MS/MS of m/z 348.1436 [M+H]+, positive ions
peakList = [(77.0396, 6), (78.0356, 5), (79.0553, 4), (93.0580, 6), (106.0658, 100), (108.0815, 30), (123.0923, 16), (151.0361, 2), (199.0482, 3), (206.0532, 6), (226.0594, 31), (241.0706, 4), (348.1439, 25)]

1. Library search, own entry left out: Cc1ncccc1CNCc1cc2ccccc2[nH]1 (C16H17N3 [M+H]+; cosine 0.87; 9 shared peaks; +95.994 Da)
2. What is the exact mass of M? 347.1358
3. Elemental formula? C17H16F3N5
4. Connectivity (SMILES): c1ccc(C(F)(F)F)cc1C(NCc1cccnc1C)c1nnc[nH]1
5. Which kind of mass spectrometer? Bruker timsTOF Pro 2
6. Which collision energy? 20/40/60 eV combined
7. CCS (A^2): 171.8
